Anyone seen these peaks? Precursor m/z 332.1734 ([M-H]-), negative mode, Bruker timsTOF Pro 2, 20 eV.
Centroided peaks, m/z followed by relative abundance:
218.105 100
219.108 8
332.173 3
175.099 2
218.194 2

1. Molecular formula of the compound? C16H23N5O3
2. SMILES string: Cc1nn(C)c(C)c1-c1cc(C(=O)NCCC(=O)OC(C)C)[nH]n1
